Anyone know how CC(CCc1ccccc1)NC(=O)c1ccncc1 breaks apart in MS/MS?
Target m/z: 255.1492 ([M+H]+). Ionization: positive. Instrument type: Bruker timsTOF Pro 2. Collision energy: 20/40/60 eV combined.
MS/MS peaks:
78.034 : 5 C5H4N+ / 79.042 : 6 C5H5N+ / 80.050 : 31 C5H6N+ / 91.055 : 4 C7H7+ / 95.061 : 12 C5H7N2+ / 96.045 : 4 C5H6NO+ / 123.056 : 40 C6H7N2O+ / 237.139 : 2 C16H17N2+ / 255.150 : 100 C16H19N2O+
CCS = 162.7
